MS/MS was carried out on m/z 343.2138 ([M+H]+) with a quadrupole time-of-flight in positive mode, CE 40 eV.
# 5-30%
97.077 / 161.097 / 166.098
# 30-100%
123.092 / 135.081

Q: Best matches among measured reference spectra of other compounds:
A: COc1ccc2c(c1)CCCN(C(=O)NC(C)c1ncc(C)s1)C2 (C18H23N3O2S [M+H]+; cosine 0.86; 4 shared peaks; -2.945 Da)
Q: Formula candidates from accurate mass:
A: C14H29F3N4S (+0.1 ppm), C11H28ClFN8O (+1.9 ppm), C19H26N4O2 (+2.8 ppm), C15H32ClFN2O3 (-5.9 ppm), C9H30N10S2 (-9.1 ppm); 33 CHNOPSFCl formulas within 10 ppm
Q: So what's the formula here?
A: C19H26N4O2
Q: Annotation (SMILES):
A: COc1ccc2c(c1)CCCN(C(=O)NC(C)c1cnn(C)c1C)C2
